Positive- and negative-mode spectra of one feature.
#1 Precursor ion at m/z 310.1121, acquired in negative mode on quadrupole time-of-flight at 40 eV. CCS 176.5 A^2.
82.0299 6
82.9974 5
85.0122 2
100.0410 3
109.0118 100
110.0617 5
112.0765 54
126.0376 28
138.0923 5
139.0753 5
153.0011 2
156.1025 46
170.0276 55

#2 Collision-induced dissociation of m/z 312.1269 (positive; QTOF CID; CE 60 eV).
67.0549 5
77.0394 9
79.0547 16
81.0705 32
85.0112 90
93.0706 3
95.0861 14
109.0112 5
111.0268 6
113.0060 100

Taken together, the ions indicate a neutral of 311.1194 from 310.1121 as [M-H]-; 311.1196 from 312.1269 as [M+H]+.
- Which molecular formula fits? C15H21NO4S
- Can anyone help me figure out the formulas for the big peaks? from the [M+H]+ precursor, 95.0861 C7H11+; 85.0112 C4H5S+; 81.0705 C6H9+; 79.0547 C6H7+; 77.0394 C6H5+
- In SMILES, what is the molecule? OC(=O)CC(NC(=O)CCC1CCC(C)O1)c1cccs1
